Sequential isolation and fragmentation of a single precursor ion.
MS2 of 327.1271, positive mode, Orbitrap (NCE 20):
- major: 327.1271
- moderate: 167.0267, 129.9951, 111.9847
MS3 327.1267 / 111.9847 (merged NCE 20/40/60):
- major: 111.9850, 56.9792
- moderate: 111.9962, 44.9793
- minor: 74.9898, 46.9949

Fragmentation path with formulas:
C17H19N4OS+, minus C13H17N3 gives C4H2NOS+
Adduct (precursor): [M+H]+. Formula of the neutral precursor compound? C17H18N4OS. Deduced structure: CC(C)c1nc2ccccc2n1C1CN(C(=O)c2cscn2)C1.
